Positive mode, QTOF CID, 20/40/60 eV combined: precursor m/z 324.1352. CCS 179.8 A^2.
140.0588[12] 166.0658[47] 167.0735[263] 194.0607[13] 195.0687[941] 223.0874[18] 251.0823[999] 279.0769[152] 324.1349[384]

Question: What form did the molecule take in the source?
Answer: [M+H]+
Question: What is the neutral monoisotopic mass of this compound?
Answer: 323.1270
Question: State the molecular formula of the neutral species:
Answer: C18H17N3O3
Question: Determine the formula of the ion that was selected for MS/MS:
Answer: C18H18N3O3+
Question: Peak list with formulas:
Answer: 279.0769 C16H11N2O3+, 251.0823 C15H11N2O2+, 195.0687 C13H9NO+, 167.0735 C12H9N+, 166.0658 C12H8N+
Question: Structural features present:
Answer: amide; benzene ring; pyridine; furan
Question: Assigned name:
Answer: 2-{[2-(furan-2-yl)quinolin-4-yl]formamido}-N,N-dimethylacetamide
Question: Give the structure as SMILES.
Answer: CN(C)C(=O)CNC(=O)c1cc(-c2ccco2)nc2ccccc12
